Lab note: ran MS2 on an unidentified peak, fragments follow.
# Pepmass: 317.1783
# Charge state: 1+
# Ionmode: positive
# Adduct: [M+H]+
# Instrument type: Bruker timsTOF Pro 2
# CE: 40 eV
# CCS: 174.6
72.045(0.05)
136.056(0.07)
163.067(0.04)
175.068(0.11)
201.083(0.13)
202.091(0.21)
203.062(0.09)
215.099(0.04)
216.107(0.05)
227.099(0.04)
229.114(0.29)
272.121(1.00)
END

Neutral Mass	316.1699
Precursor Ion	C17H22FN4O+
Fragments	272.121 C15H15FN3O+, 229.114 C14H14FN2+, 202.091 C12H11FN2+, 201.083 C12H10FN2+, 175.068 C10H8FN2+
Neutral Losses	C2H7N (dimethylamine or ethylamine) to 272.121
Formula	C17H21FN4O
Rdbe	9
Groups	urea; benzene ring; piperidine; imidazole; aryl fluoride
Smiles	c1(-c2c[nH]c(C3CCCCN3C(=O)N(C)C)n2)cccc(F)c1
